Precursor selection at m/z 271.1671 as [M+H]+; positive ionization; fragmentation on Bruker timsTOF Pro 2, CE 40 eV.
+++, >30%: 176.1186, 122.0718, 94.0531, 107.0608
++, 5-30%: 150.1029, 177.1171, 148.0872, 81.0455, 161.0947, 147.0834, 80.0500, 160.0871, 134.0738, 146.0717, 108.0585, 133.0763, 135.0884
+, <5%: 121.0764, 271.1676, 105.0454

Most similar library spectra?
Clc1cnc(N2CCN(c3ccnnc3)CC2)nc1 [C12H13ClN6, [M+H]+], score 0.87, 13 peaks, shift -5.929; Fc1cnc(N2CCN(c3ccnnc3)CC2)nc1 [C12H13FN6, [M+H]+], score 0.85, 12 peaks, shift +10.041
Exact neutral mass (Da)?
270.1593
Possible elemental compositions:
C14H18N6 (+2.0 ppm), C10H23FN2O5 (+2.7 ppm), C13H22F4O (-3.2 ppm), C9H24FN4O2P (-8.4 ppm), C10H24ClFN4O (-9.0 ppm); 12 CHNOPSFCl formulas within 10 ppm
State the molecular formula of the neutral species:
C14H18N6
Assign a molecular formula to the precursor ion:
C14H19N6+
What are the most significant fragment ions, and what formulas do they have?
176.1186 C10H14N3+; 122.0718 C6H8N3+; 94.0531 C5H6N2+
Assigned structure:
Cc1cnc(C)c(N2CCN(c3ccnnc3)CC2)n1
What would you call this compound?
2,5-dimethyl-3-[4-(pyridazin-4-yl)piperazin-1-yl]pyrazine
